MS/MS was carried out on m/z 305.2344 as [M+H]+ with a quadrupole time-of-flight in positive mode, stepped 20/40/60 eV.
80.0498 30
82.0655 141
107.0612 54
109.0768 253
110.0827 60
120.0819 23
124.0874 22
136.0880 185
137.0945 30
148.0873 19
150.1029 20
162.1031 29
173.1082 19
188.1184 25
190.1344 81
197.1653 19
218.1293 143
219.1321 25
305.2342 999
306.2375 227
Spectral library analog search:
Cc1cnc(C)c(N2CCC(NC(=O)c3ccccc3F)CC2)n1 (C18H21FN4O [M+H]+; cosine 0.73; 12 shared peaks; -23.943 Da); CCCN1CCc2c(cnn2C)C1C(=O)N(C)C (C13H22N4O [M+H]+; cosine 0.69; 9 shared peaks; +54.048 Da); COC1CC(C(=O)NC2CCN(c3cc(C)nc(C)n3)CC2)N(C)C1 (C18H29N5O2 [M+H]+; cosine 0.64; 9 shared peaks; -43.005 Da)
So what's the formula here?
C17H28N4O
Can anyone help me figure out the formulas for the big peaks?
218.1293 C12H16N3O+, 136.0880 C7H10N3+, 109.0768 C6H9N2+
Functional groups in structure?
amide; piperidine
What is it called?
1-(3,6-dimethylpyrazin-2-yl)-N-(3-methylbutan-2-yl)piperidine-4-carboxamide
Q: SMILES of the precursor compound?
Cc1cnc(C)c(N2CCC(C(=O)NC(C)C(C)C)CC2)n1
